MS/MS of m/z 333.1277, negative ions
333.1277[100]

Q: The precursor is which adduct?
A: [M-H]-
Q: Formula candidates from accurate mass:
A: C17H22N2O3S (-0.4 ppm), C20H18F4 (+1.5 ppm), C12H23ClN6OS (+2.1 ppm), C12H17F3N6O2 (-4.6 ppm); 33 CHNOPSFCl formulas within 5 ppm
Q: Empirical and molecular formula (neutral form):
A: C17H22N2O3S
Q: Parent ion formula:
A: C17H21N2O3S-
Q: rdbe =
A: 8
Q: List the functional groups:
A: sulfonamide; benzene ring; pyridine
Q: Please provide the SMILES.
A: CCOc1ccc(C(C)(C)C)cc1S(=O)(=O)Nc1ccncc1
Q: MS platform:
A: Orbitrap ID-X
Q: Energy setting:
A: NCE 20%
